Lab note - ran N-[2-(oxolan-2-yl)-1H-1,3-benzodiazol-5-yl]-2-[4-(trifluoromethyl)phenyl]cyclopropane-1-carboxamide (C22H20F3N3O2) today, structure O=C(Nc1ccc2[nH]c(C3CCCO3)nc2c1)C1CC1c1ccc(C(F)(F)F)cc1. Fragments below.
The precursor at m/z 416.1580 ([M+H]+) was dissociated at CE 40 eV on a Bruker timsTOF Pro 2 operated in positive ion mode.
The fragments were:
131.050:29 153.052:34 167.068:18 171.045:18 173.095:14 184.087:18 185.094:17 186.103:27 193.047:60 225.090:13 243.101:19 326.109:11 328.145:13 356.140:53 358.136:13 376.146:19 378.141:16 386.147:17 398.148:48 416.159:100
Ion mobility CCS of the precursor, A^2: 214.4
